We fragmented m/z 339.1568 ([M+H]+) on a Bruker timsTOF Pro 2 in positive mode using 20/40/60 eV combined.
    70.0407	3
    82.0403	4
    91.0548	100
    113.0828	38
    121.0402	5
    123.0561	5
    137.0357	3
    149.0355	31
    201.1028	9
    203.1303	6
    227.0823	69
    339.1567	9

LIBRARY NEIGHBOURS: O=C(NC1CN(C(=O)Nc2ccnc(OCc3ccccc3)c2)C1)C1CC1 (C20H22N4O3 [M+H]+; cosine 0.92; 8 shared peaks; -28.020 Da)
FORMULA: C17H18N6O2
SMILES: CN(Cc1nnc[nH]1)C(=O)Nc1ccnc(OCc2ccccc2)c1
NAME: 1-[2-(benzyloxy)pyridin-4-yl]-3-methyl-3-[(4H-1,2,4-triazol-3-yl)methyl]urea
